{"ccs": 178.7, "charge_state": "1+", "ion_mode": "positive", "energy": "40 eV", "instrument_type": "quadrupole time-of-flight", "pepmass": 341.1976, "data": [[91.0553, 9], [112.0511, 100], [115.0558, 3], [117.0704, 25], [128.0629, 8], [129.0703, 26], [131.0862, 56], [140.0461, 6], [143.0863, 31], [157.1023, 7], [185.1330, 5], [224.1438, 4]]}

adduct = [M+H]+
neutral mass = 340.1899
formula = C19H24N4O2
precursor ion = C19H25N4O2+
fragments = 143.0863 C11H11+; 131.0862 C10H11+; 129.0703 C10H9+; 117.0704 C9H9+; 112.0511 C4H6N3O+
groups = amide; benzene ring; pyrrolidine
smiles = C1Cc2ccccc2C(C2CCCN2C(=O)Cn2ncn(C)c2=O)C1
